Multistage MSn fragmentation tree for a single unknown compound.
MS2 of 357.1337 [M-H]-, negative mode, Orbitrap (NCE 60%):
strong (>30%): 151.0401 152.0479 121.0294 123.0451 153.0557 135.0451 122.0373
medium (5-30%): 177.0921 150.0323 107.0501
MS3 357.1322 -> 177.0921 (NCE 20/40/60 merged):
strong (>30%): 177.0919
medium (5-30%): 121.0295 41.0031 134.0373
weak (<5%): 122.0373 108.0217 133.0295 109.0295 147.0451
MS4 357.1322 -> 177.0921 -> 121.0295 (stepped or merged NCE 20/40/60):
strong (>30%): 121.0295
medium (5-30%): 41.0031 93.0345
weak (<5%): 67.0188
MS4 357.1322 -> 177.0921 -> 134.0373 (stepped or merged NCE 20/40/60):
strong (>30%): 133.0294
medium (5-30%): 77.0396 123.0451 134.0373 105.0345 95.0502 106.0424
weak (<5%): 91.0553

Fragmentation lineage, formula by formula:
C20H21O6- -(C9H8O4)-> C11H13O2- -(C4H8)-> C7H5O2-
C20H21O6- -(C9H8O4)-> C11H13O2- -(C3H7)-> C8H6O2-
Q: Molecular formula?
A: C20H22O6
Q: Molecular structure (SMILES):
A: Cc1cc(O)c(Oc2ccc(CC=C(C)C)c(O)c2C(=O)O)c(CO)c1
Q: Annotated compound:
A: 2-Hydroxy-6-[2-hydroxy-6-(hydroxymethyl)-4-methyl-phenoxy]-3-(3-methylbut-2-enyl)benzoic acid
